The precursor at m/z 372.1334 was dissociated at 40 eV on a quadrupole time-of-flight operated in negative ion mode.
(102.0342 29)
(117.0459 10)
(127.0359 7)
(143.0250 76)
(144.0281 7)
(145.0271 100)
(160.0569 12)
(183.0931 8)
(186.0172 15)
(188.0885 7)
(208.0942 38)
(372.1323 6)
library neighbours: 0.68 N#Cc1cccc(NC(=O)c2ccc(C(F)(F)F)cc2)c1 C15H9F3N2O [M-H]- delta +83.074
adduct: [M-H]-
candidate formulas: C16H30Cl2FNOS (-0.7 ppm), C20H18F3N3O (+1.3 ppm), C12H25FN3O7P (-2.0 ppm); 87 CHNOPSFCl formulas within 10 ppm
formula: C20H18F3N3O
fragments: 208.0942 C12H12F2N-; 188.0885 C12H11FN-; 183.0931 C12H11N2-; 145.0271 C7H4F3-; 143.0250 C8H3N2O-; 127.0359 C7H5F2-; 117.0459 C7H5N2-; 102.0342 C7H4N-
rdbe: 12
smiles: N#Cc1ccc(NC(=O)N2CCCCC2c2cccc(C(F)(F)F)c2)cc1
